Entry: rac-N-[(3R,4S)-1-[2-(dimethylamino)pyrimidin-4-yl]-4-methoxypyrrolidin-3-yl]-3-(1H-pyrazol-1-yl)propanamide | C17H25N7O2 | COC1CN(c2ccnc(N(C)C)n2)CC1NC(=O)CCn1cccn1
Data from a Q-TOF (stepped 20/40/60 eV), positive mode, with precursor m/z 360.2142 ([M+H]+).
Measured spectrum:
# MZ	I	ion
92.050	25	C6H6N+
122.072	91	C6H8N3+
123.064	86
139.098	27	C6H11N4+
145.064	29
146.071	29	C8H8N3+
151.098	100	C7H11N4+
163.099	40	C8H11N4+
174.090	27
181.109	27	C8H13N4O+
187.098	31	C10H11N4+
189.114	323	C10H13N4+
221.140	92	C11H17N4O+
238.167	119	C11H20N5O+
292.177	617	C14H22N5O2+
360.215	1000	C17H26N7O2+
CCS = 186.5
